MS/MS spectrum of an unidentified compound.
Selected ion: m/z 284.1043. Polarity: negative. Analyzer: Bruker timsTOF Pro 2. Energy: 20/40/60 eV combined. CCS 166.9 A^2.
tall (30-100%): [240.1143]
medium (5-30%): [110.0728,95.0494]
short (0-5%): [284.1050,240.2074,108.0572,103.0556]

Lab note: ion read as [M-H]-, so M = 284.1043 + 1.0073 = 285.1116 Da.
Got 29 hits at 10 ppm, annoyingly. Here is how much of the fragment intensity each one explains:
C15H15N3O3 +0.8 ppm, 99%
C12H16FN3O4 -3.2 ppm, 99%
C9H16N7O2P +4.4 ppm, 99%
C13H20NO4P -5.0 ppm, 99%
Result: C15H15N3O3 (+0.8 ppm, RDBE 10). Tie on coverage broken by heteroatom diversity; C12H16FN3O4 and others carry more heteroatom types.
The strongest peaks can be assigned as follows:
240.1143 C14H14N3O-, loss of carbon dioxide (CO2)
110.0728 C5H8N3-, loss of C10H6O3
95.0494 C6H7O-, loss of C9H7N3O2
Substructures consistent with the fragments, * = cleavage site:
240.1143 *c1ccccc1CC(*)C(=O)Nc1cc(C)nn1C
110.0728 *Nc1cc(C)nn1C
It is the C15H15N3O3 compound drawn as C1(C(=O)Nc2cc(C)nn2C)Cc2ccccc2C(=O)O1.
